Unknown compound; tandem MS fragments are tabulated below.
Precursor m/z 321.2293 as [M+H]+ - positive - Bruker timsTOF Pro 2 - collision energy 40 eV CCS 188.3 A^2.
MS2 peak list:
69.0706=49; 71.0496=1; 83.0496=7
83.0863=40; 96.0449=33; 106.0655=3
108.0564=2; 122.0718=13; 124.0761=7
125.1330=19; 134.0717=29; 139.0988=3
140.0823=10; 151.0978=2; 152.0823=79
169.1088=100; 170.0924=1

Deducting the [M+H]+ adduct from the precursor gives 321.2293 - 1.0073 = 320.2220 Da.
11 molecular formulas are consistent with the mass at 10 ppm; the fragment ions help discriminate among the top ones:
C10H28N10S +0.3 ppm, 88%
C17H28N4O2 +2.5 ppm, 100%
C15H33N2O3P -2.7 ppm, 89%
Assigned: C17H28N4O2; ppm error +2.5; rings + double bonds 6.
Interpreting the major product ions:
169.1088 C7H13N4O+, loss of C10H16O
152.0823 C7H10N3O+, loss of C10H19NO
134.0717 C7H8N3+, loss of C10H21NO2
125.1330 C9H17+, loss of C8H12N4O2
96.0449 C5H6NO+, loss of C12H23N3O
83.0863 C6H11+, loss of C11H18N4O2
69.0706 C5H9+, loss of C12H20N4O2
The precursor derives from 3,3,5-trimethyl-N-{[5-(oxolan-2-yl)-4H-1,2,4-triazol-3-yl]methyl}cyclohexane-1-carboxamide (C17H28N4O2), SMILES CC1CC(C(=O)NCc2nnc(C3CCCO3)[nH]2)CC(C)(C)C1.
